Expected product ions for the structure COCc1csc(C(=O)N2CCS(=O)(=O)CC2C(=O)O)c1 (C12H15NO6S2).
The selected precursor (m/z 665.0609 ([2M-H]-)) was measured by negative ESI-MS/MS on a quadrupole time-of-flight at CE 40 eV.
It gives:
+++ >30%: 196.0441
++ 5-30%: 127.0222 / 288.0373 / 332.0270
